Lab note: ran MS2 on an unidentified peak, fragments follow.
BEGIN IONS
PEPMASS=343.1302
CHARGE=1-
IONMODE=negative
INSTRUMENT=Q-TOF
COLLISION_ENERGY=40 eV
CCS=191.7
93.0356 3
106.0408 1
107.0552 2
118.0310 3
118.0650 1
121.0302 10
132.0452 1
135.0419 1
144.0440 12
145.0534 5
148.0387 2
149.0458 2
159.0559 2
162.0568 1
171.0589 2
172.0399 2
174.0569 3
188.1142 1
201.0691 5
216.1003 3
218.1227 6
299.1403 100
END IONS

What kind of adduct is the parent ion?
[M-H]-
MONOISOTOPIC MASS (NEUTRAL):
344.1372
Formula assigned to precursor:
C18H19N2O5-
What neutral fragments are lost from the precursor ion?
CO2 (carbon dioxide) to 299.1403
Assigned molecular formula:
C18H20N2O5
Name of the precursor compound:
2-({[(1,3-dioxaindan-5-yl)methyl](cyclopentyl)amino}methyl)-1,3-oxazole-4-carboxylic acid
Tentative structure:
O=C(O)c1coc(CN(Cc2ccc3c(c2)OCO3)C2CCCC2)n1
